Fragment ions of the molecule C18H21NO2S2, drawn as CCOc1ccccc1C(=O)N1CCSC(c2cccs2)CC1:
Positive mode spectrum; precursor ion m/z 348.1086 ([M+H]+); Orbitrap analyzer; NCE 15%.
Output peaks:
123.0261 = 100.0 | 149.0595 = 68.0 | 238.0895 = 33.4 | 348.1081 = 29.7
